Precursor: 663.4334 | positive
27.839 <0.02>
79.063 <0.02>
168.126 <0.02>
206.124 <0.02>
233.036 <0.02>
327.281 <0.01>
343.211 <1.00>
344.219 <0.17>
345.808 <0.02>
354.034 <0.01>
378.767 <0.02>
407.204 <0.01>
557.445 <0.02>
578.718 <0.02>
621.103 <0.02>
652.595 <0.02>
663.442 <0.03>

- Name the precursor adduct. [2M+Na]+
- Give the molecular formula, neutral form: C17H28N4O2
- What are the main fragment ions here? 343.211 C17H28N4NaO2+
- Deduced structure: CCOc1ncccc1NC(=O)NC1CC(C)(C)NC(C)(C)C1
- Instrument: Bruker timsTOF Pro 2
- CE: 20 eV
- Collision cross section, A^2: 269.2
